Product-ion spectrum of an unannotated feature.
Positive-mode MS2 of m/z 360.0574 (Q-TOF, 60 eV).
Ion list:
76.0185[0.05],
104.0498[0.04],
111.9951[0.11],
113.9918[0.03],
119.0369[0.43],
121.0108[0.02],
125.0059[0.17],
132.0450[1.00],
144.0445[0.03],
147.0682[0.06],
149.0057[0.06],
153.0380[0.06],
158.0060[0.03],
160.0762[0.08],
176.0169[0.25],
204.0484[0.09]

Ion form [M+H]+; neutral M computed as 360.0574 - 1.0073 = 359.0501.
Formula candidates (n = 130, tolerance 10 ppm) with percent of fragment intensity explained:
C12H11F2N5O4S +0.4 ppm, 100%
C15H8ClF2N7 +1.0 ppm, 100%
C17H14ClN3O2S +1.7 ppm, 100%
C15H13N5O2S2 -2.6 ppm, 100%
Tied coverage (C17H14ClN3O2S / C15H8ClF2N7). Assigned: C17H14ClN3O2S | +1.7 ppm | RDBE 12
Assign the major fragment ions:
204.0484 C11H10NOS+, loss of C6H5ClN2O
176.0169 C9H6NOS+, loss of C8H9ClN2O
158.0060 C9H4NS+, loss of C8H11ClN2O2
111.9951 C5H3ClN+, loss of C12H12N2O2S
76.0185 C5H2N+, loss of C12H13ClN2O2S
So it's CCOc1ccc(-c2nc(C(=O)Nc3ccc(Cl)cn3)cs2)cc1, which fits C17H14ClN3O2S.
Isomers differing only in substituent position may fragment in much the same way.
